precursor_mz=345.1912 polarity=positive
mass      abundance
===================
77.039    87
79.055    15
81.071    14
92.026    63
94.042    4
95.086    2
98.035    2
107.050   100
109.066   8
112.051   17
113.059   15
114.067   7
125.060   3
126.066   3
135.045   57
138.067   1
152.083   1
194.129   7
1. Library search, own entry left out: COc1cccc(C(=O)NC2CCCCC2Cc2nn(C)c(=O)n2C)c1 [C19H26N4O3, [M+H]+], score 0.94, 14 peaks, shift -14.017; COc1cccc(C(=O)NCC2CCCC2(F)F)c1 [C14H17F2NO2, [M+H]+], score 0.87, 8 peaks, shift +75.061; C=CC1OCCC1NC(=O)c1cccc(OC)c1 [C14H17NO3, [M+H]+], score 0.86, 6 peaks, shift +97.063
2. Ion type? [M+H]+
3. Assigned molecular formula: C18H24N4O3
4. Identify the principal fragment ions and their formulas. 107.050 C7H7O+, 92.026 C4H2N3+, 77.039 C6H5+
5. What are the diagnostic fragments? 135.045 = methylenedioxybenzyl or methoxybenzoyl, 77.039 = phenyl
6. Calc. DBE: 9
7. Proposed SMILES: COc1cccc(C(=O)NC2CCCCC2Cc2n[nH]c(=O)n2C)c1
8. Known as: 3-methoxy-N-[(1R,2R)-2-[(4-methyl-5-oxo-4,5-dihydro-1H-1,2,4-triazol-3-yl)methyl]cyclohexyl]benzamide
9. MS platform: Bruker timsTOF Pro 2
10. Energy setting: 60 eV
11. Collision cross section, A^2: 189.4
